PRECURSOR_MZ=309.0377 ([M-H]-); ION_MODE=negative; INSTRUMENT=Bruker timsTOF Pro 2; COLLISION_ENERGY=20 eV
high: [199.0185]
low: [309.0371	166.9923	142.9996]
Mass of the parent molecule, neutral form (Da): 310.0446
What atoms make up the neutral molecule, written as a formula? C13H14N2O3S2
Top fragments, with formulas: 199.0185 C7H7N2O3S-; 166.9923 C6H3N2O2S-
Molecular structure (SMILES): COC(=O)c1c(SCCc2cccs2)nc(=O)[nH]c1C
